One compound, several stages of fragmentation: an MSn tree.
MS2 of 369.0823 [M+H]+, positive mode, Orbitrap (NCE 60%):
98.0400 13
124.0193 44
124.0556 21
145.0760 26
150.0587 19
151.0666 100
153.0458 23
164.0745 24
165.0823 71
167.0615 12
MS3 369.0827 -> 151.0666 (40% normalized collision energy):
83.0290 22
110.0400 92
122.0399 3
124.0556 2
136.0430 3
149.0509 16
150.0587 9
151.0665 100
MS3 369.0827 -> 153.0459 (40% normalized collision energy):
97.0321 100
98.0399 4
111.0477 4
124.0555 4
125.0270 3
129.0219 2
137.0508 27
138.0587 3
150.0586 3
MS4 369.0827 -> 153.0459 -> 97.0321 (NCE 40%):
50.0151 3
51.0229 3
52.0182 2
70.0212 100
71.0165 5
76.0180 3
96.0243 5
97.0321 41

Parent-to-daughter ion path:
C15H15F2N4O3S+ -(C7H7FN2O3S)-> C8H8FN2+
C15H15F2N4O3S+ -(C8H9FN2O2S)-> C7H6FN2O+ -(C2H2NO)-> C5H4FN+
Based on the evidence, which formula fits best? C15H14F2N4O3S. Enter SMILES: CN1c2ccc(F)cc2N(CCNC(=O)c2ccncc2F)S1(=O)=O.
